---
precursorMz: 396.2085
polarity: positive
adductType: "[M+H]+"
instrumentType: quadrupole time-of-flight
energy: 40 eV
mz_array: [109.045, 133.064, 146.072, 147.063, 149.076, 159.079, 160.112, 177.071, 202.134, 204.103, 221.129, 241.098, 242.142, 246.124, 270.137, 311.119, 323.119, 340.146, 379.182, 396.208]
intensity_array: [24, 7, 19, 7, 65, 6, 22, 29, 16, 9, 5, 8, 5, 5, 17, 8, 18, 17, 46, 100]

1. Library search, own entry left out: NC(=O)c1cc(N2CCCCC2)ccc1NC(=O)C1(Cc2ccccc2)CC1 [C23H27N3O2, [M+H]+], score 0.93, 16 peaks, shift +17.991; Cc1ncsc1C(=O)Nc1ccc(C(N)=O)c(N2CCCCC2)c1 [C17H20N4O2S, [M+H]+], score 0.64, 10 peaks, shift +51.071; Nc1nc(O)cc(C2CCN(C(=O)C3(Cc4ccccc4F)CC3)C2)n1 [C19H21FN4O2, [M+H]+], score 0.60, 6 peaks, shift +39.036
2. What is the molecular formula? C23H26FN3O2
3. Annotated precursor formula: C23H27FN3O2+
4. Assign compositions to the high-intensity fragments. 379.182 C23H24FN2O2+, 177.071 C11H10FO+, 149.076 C10H10F+
5. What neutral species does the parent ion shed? H3N (ammonia) to 379.182
6. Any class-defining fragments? 109.045 = fluorobenzyl
7. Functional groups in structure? amide, aniline nitrogen, benzene ring, piperidine, aryl fluoride
8. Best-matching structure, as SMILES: NC(=O)c1cc(N2CCCCC2)ccc1NC(=O)C1(Cc2ccccc2F)CC1
9. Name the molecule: 2-{1-[(2-fluorophenyl)methyl]cyclopropaneamido}-5-(piperidin-1-yl)benzamide
